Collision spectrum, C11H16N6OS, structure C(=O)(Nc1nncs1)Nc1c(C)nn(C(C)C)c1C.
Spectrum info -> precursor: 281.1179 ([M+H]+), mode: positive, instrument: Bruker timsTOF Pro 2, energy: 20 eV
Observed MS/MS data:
180.114 : 1.00, 154.134 : 0.74, 138.066 : 0.27, 281.118 : 0.16, 112.087 : 0.07, 102.012 : 0.04
